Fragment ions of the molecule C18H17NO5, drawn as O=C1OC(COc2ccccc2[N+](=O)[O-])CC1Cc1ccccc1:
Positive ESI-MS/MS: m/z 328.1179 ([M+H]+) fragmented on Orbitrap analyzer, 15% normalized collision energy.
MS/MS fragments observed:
 ProductMz  intensity
    91.054          6
   117.070          6
   122.023         13
   129.070         14
   133.065         18
   143.085         49
   145.065        100
   171.081         27
   189.091         32
